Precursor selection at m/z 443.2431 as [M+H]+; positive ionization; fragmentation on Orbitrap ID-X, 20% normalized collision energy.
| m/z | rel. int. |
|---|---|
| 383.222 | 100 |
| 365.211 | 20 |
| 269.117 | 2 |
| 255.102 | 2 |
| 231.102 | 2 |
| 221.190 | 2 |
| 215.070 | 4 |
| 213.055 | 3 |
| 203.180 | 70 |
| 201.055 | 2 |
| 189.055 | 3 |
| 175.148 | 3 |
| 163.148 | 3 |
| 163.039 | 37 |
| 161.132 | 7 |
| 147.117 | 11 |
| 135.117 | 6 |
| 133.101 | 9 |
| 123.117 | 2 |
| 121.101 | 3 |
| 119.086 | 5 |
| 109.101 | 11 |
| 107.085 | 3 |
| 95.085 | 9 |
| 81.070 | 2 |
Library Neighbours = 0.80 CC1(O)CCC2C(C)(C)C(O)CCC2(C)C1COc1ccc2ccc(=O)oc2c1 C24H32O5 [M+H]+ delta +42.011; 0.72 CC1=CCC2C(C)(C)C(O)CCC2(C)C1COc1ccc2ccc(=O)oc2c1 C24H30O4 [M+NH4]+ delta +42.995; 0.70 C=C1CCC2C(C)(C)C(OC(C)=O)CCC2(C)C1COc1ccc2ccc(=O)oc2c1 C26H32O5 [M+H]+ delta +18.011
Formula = C26H34O6
Fragments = 383.222 C24H31O4+, 203.180 C15H23+, 163.039 C9H7O3+
Class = Phenylpropanoids and polyketides / Coumarins and derivatives
Groups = ester, alcohol, benzene ring
Smiles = CC(=O)OC1CCC2(C)C(COc3ccc4ccc(=O)oc4c3)C(C)(O)CCC2C1(C)C
Name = 3-O-Acetylepisamarcandin
Reported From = Ferula sinkiangensis, Ferula kokanica, among others
